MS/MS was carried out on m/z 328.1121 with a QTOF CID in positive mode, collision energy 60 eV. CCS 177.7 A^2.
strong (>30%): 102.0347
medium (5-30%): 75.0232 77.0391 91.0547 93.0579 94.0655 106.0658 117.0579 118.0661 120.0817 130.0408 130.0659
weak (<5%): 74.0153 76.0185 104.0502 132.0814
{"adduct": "[M+H]+", "formula": "C17H17N3O2S", "smiles": "N#Cc1ccc(S(=O)(=O)N2CCC(Nc3ccccc3)C2)cc1"}
